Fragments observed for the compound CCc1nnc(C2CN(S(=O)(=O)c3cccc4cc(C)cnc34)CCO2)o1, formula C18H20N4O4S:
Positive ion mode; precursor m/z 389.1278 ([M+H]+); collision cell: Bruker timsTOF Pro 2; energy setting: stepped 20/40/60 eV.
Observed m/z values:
Big peaks (above 30% of base peak): [389.1288 [C18H21N4O4S+]; 206.0277 [C10H8NO2S+]; 142.0656 [C10H8N+]]
Mid-size peaks (5-30%): [291.0808 [C14H15N2O3S+]; 249.0698 [C12H13N2O2S+]; 190.0328 [C10H8NOS+]; 115.0549]
Small peaks (below 5%): [116.0537]
CCS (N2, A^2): 182.5
